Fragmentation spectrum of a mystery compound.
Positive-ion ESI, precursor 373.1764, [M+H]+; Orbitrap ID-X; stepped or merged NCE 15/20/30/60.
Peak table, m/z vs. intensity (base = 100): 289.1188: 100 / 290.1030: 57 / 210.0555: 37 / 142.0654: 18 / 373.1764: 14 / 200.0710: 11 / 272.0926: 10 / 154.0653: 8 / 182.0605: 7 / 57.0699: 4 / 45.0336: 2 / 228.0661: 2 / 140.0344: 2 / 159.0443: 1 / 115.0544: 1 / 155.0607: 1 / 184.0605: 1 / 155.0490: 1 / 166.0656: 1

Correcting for [M+H]+, the parent compound comes out at 373.1764 - 1.0073 = 372.1691 Da.
For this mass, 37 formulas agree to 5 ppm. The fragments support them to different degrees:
C12H26ClFN6O4 +0.8 ppm, 80%
C11H26FN6O5P +1.3 ppm, 87%
C20H24N2O5 +1.6 ppm, 100%
C18H26F2N2O2S +2.2 ppm, 75%
best_formula=C20H24N2O5 ppm_error=+1.6 rdbe=10
Formulas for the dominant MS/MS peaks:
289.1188 C15H17N2O4+, loss of C5H8O
272.0926 C15H14NO4+, loss of C5H11NO
210.0555 C13H8NO2+, loss of C7H17NO3
200.0710 C12H10NO2+, loss of C8H15NO3
182.0605 C12H8NO+, loss of C8H17NO4
154.0653 C11H8N+, loss of C9H17NO5
57.0699 C4H9+, loss of C16H16N2O5; butyl cation
Fragment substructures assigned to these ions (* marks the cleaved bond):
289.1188 *NCCn1cc(C(=O)O)c(=O)cc1C(O)c1ccccc1
272.0926 *CCn1cc(C(=O)O)c(=O)cc1C(O)c1ccccc1
210.0555 *Cn1cc(*)c(=O)cc1C(O)c1ccccc1
200.0710 *c1cn(*)c(C(O)c2ccccc2)cc1=O
Verdict: CC(C)CC(=O)NCCn1cc(C(=O)O)c(=O)cc1C(O)c1ccccc1 (formula C20H24N2O5).
